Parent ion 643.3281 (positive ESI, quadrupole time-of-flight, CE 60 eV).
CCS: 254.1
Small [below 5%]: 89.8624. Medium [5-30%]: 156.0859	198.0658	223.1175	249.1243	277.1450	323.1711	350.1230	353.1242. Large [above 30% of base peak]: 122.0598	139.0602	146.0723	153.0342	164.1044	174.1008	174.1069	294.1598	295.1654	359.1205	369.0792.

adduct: [2M+H]+
formula: C18H19N5O
rdbe: 12
groups: benzene ring; morpholine
smiles: Cc1ccc(-n2nnnc2N2CCOC(c3ccccc3)C2)cc1
